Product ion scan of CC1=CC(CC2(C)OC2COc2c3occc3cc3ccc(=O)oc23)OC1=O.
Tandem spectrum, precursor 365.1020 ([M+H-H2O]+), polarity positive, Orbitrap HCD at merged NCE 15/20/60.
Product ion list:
peak_mz = np.array([91.054, 117.070, 135.080, 145.065, 147.044, 163.076, 203.034, 347.092])
i = np.array([20, 16, 23, 21, 16, 100, 46, 16])
ann = ["C7H7+", "C9H9+", "C9H11O+", "C10H9O+", "C9H7O2+", "C10H11O2+", "C11H7O4+", "C21H15O5+"]
